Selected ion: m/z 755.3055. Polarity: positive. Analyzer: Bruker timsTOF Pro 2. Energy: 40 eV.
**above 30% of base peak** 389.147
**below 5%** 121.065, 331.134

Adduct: [2M+Na]+
Formula: C21H22N2O4
Fragments: 389.147 C21H22N2NaO4+
Rdbe: 12
Smiles: CCCN(C(=O)c1ccc(C(=O)O)c(C)n1)C(C)c1cc2ccccc2o1
